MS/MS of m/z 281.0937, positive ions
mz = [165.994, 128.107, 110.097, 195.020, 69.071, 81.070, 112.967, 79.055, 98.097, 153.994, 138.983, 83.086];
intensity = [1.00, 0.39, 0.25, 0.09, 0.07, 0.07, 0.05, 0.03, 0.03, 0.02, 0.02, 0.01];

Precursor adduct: [M+H]+. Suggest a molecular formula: C11H15F3N2OS. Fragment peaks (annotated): 195.020 C6H6F3N2S+; 165.994 C5H3F3NS+; 128.107 C7H14NO+; 110.097 C7H12N+; 69.071 C5H9+. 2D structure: CC(C)(O)C1CN(Cc2ncc(C(F)(F)F)s2)C1. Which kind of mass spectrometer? Bruker timsTOF Pro 2. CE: 40 eV. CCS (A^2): 160.0.
